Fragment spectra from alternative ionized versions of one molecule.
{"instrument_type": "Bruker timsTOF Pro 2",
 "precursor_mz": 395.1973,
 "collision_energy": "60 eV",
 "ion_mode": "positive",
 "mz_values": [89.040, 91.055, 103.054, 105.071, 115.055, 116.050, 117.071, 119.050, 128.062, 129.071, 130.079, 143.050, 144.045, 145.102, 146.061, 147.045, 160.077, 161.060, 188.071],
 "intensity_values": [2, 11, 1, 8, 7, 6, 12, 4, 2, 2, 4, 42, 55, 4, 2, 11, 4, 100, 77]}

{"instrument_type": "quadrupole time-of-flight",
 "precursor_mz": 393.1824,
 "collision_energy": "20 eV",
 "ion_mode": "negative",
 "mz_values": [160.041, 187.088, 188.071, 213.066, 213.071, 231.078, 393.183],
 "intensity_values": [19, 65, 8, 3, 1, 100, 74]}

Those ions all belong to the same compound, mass 394.1900 from 395.1973 as [M+H]+; 394.1897 from 393.1824 as [M-H]-.
1. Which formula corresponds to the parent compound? C23H26N2O4
2. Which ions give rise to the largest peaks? from the [M-H]- precursor, 231.078 C12H11N2O3-, 188.071 C11H10NO2-, 187.088 C11H11N2O-, 160.041 C9H6NO2-
3. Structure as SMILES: Cc1ccc2c(c1)C(=O)N(C(C)C(=O)NCC(CC(C)O)c1ccccc1)C2=O
